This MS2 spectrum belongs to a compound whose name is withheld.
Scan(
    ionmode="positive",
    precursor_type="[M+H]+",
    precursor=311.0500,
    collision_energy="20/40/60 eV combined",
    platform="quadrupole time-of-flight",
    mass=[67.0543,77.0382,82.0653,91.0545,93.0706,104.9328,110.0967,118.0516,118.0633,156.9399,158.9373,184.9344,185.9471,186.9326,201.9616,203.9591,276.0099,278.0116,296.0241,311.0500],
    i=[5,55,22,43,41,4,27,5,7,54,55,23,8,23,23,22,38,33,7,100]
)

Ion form [M+H]+; neutral M computed as 311.0500 - 1.0073 = 310.0427.
The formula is C12H15BrN4O (-0.6 ppm, RDBE 7).
Fragment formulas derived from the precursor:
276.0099 C12H11BrN3+, loss of H5NO
201.9616 C5H5BrN3O+, loss of C7H11N
184.9344 C5H2BrN2O+, loss of C7H14N2
156.9399 C4H2BrN2+, loss of C8H14N2O
110.0967 C7H12N+, loss of C5H4BrN3O
93.0706 C7H9+, loss of C5H7BrN4O
91.0545 C7H7+, loss of C5H9BrN4O
82.0653 C5H8N+, loss of C7H8BrN3O
77.0382 C6H5+, loss of C6H11BrN4O
Bond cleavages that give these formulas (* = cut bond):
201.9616 *NC(=O)c1ncc(Br)cn1
184.9344 *C(=O)c1ncc(Br)cn1
156.9399 *c1ncc(Br)cn1
110.0967 *C1CC(N)C12CCC2
Note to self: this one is NC1CC(NC(=O)c2ncc(Br)cn2)C12CCC2, C12H15BrN4O.
